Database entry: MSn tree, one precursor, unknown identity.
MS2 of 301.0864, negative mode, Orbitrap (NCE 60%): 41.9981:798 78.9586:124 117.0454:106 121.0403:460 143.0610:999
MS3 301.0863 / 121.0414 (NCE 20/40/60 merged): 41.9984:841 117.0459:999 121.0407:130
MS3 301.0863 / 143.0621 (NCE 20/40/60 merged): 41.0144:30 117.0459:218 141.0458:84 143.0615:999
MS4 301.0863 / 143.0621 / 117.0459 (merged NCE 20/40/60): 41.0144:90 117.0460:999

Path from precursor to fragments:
C15H14ClN4O-, minus C9H9ClN2 gives C6H5N2O-
C15H14ClN4O-, minus C6H7ClN2O gives C9H7N2-, minus C2H2 gives C7H5N2-
{"adduct": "[M+Cl]-", "formula": "C15H14N4O", "smiles": "CC(NC(=O)c1cccnc1)c1nc2ccccc2[nH]1"}
